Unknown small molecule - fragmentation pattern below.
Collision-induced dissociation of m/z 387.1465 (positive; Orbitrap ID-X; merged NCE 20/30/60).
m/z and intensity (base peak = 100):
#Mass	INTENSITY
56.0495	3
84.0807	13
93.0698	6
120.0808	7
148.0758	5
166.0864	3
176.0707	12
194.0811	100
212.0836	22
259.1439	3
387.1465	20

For [M+H]+ the neutral molecule weighs 387.1465 - 1.0073 = 386.1392.
Considering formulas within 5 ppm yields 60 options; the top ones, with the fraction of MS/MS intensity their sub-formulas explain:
C19H19FN4O4 +0.5 ppm, 100%
C20H23N2O4P -0.8 ppm, 100%
C16H24Cl2N6O +0.9 ppm, 100%
C21H23ClN2O3 -1.3 ppm, 100%
Fragment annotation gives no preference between C21H23ClN2O3 and C19H19FN4O4; C21H23ClN2O3 is the formula (-1.3 ppm, RDBE 11).
Major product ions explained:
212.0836 C11H15ClNO+, loss of C10H9NO2
176.0707 C10H10NO2+, loss of C11H14ClNO
148.0758 C9H10NO+, loss of C12H14ClNO2
120.0808 C8H10N+, loss of C13H14ClNO3
93.0698 C7H9+, loss of C14H15ClN2O3
84.0807 C5H10N+, loss of C16H14ClNO3; tetrahydropyridinium (piperidine type)
Candidate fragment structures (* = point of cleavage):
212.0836 *N1CCCC(Oc2ccccc2Cl)C1
176.0707 *C(=O)c1cc2c([nH]c1=O)CCCC2
148.0758 *c1cc2c([nH]c1=O)CCCC2
84.0807 *C1CCCN(*)C1
Our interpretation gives 3-[3-(2-chlorophenoxy)piperidine-1-carbonyl]-1,2,5,6,7,8-hexahydroquinolin-2-one (C21H23ClN2O3): O=C(c1cc2c([nH]c1=O)CCCC2)N1CCCC(Oc2ccccc2Cl)C1
